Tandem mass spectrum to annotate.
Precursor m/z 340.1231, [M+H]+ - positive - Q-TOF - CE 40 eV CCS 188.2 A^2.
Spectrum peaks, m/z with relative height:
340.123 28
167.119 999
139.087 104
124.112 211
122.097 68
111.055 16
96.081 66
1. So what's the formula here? C16H19ClFN3O2
2. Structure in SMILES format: O=C(Nc1cc(Cl)ccc1F)C(=O)NC1CCN2CCCCC12
